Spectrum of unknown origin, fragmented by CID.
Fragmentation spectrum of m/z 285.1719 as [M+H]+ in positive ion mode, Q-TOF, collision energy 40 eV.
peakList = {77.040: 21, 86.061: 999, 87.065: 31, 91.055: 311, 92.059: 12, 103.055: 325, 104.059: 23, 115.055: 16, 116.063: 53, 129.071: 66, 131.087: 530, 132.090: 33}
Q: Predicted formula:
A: C16H20N4O
Q: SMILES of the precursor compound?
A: O=C(CCCn1cncn1)NC1(c2ccccc2)CCC1
